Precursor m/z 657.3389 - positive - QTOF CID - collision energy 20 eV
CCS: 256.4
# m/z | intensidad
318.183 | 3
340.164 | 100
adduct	[2M+Na]+
formula	C17H23N3O3
